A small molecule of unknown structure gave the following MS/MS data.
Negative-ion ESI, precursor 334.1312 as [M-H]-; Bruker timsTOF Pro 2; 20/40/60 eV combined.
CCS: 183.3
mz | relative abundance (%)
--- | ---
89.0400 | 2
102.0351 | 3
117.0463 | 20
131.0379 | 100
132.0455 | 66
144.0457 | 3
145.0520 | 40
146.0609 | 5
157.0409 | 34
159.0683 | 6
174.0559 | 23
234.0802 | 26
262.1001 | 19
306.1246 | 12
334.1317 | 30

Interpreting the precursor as [M-H]- gives M = 334.1312 + 1.0073, i.e. 335.1385 Da.
Elemental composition C18H17N5O2 (+0.8 ppm, RDBE 13), picked from 48 formulas within 10 ppm.
Proposed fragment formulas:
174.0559 C10H8NO2-, loss of C8H8N4
159.0683 C8H7N4-, loss of C10H9NO2
146.0609 C9H8NO-, loss of C9H8N4O
145.0520 C7H5N4-, loss of C11H11NO2
132.0455 C8H6NO-, loss of C10H10N4O
102.0351 C7H4N-, loss of C11H12N4O2
Portions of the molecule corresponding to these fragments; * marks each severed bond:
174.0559 *C(O)COc1cccc2[nH]ccc12
159.0683 *Cn1nnc(-c2ccccc2)n1
146.0609 *COc1cccc2[nH]ccc12
145.0520 *n1nnc(-c2ccccc2)n1
Output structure OC(COc1cccc2[nH]ccc12)Cn1nnc(-c2ccccc2)n1, formula C18H17N5O2.
